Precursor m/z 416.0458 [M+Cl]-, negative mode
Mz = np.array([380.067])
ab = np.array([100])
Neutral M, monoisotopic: 381.0759. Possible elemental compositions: C17H14F3N3O2S (+1.4 ppm), C20H8FN7O (-2.7 ppm), C12H15ClF3N7S (+3.6 ppm); 77 CHNOPSFCl formulas within 5 ppm. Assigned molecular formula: C17H14F3N3O2S. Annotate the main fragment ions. 380.067 C17H13F3N3O2S-. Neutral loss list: ClH (hydrogen chloride) to 380.067. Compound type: Organoheterocyclic compounds > Azoles > Pyrazoles. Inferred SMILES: c1cc(C)ccc1-c1cc(C(F)(F)F)nn1-c1ccc(S(N)(=O)=O)cc1. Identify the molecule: celecoxib. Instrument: Orbitrap ID-X. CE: NCE 15%.
